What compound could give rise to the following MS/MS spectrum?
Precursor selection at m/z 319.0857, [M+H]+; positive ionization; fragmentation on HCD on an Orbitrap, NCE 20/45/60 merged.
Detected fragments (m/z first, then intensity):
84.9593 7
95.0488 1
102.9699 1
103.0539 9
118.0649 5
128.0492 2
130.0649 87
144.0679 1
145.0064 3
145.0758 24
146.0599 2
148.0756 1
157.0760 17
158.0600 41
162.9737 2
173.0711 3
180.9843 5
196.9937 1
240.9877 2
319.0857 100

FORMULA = C14H14N4O3S
SMILES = Cn1cc(S(=O)(=O)NCc2cccnc2-c2ccco2)cn1
